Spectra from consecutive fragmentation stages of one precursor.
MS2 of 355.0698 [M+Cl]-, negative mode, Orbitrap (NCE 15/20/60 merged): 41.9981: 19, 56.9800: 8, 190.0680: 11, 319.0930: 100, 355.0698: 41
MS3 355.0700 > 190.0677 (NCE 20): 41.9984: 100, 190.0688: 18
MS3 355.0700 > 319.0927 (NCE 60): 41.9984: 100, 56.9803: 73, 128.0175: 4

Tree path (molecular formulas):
C13H18ClF2N2O3S- -(ClH)-> C13H17F2N2O3S-
Formula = C13H18F2N2O3S
Smiles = COCc1ncc(C(=O)NCC2(O)CCC(F)(F)CC2)s1
